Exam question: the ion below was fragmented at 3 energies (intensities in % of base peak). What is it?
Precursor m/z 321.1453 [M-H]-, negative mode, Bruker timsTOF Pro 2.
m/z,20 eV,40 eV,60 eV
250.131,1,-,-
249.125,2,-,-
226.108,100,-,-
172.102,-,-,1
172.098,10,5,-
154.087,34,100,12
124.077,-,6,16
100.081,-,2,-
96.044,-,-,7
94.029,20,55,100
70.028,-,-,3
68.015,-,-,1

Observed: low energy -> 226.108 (C11H16NO4-) base peak; high energy -> 94.029 (C5H4NO-) base peak.
1. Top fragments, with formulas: 226.108 C11H16NO4-, 154.087 C8H12NO2-, 124.077 C7H10NO-, 94.029 C5H4NO-
2. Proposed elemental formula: C16H22N2O5
3. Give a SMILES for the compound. O=C(O)CCN(C(=O)CCn1ccccc1=O)C1CCOCC1
